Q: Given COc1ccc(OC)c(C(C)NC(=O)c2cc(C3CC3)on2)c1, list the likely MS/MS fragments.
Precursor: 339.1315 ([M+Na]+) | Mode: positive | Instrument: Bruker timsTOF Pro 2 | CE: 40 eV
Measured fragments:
77.038 4
79.054 5
103.052 2
105.070 20
120.056 4
135.044 4
135.083 5
150.068 100
165.092 49
